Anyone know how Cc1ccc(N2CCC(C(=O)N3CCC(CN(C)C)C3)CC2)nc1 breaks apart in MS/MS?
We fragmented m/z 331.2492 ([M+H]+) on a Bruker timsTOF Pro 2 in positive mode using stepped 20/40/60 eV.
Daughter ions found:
large (over 30%)	331.2495 [C19H31N4O+] 203.1191 [C12H15N2O+] 121.0771 [C7H9N2+]
medium (5 to 30%)	185.1087 [C12H13N2+] 175.1243 [C11H15N2+] 173.1084 [C11H13N2+] 147.0933 [C9H11N2+] 92.0505 [C6H6N+]
small (up to 5%)	159.0932 [C10H11N2+] 109.0771 [C6H9N2+]
CCS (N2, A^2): 186.1
